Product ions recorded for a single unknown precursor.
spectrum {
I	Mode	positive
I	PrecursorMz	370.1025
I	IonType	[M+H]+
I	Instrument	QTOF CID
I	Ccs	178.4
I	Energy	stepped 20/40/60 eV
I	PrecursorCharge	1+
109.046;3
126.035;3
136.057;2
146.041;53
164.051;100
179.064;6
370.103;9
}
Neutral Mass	369.0947
Precursor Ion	C19H17FN3O2S+
Fragments	164.051 C9H7FNO+, 146.041 C9H5FN+, 109.046 C7H6F+
Diagnostic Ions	109.046 = fluorobenzyl
Formula	C19H16FN3O2S
Rdbe	13
Groups	amide; lactam; nitrile; thioether; benzene ring; aryl fluoride
Smiles	N#CCCSc1ccccc1NC(=O)C1CC(=O)Nc2cc(F)ccc21
Name	N-{2-[(2-cyanoethyl)sulfanyl]phenyl}-7-fluoro-2-oxo-1,2,3,4-tetrahydroquinoline-4-carboxamide
